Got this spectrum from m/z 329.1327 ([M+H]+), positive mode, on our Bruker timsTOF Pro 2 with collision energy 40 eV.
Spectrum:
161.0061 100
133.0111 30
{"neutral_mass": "328.1245", "precursor_ion": "C18H21N2O2S+", "fragments": "161.0061 C9H5OS+, 133.0111 C8H5S+", "formula": "C18H20N2O2S", "rdbe": "10", "groups": "amide, benzene ring, pyrrolidine, thiophene", "smiles": "O=C(c1cccc2ccsc12)N1CCC(C(=O)N2CCCC2)C1"}
